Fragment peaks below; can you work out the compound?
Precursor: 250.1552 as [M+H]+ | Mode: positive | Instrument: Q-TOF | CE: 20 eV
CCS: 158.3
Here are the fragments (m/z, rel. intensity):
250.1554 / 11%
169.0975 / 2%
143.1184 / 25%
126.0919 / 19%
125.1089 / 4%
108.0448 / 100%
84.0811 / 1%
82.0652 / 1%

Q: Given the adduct [M+H]+, what is the neutral mass? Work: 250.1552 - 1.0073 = 249.1479 Da.
Mass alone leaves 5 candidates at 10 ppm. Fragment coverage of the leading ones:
C13H19N3O2 +0.8 ppm, 98%
C10H20FN3O3 -3.8 ppm, 31%
C8H20ClN7 +4.2 ppm, 2%
C11H24NO3P -5.8 ppm, 14%
C12H24ClNO2 -6.6 ppm, 1%
Formula C13H19N3O2 matches the most product ion signal (+0.8 ppm, 6 rings plus double bonds).
Here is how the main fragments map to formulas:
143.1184 C7H15N2O+, loss of C6H5NO
126.0919 C7H12NO+, loss of C6H8N2O
125.1089 C7H13N2+, loss of C6H7NO2
108.0448 C6H6NO+, loss of C7H14N2O
Substructure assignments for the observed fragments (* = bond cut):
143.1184 *NC1CCC(=O)NC1(C)C
126.0919 *C1CCC(=O)NC1(C)C
108.0448 *C(=O)c1[nH]ccc1C
These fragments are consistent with N-(2,2-dimethyl-6-oxopiperidin-3-yl)-3-methyl-1H-pyrrole-2-carboxamide, C13H19N3O2 (Cc1cc[nH]c1C(=O)NC1CCC(=O)NC1(C)C).
